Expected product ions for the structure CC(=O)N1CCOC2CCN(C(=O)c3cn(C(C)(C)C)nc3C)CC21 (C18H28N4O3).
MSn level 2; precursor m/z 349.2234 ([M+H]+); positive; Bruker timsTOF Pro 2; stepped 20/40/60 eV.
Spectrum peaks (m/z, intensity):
# s (>30%)
109.041, 165.103, 185.129, 293.162, 349.224
# m (5-30%)
143.119, 211.108
# w (<5%)
82.067, 86.061, 114.092
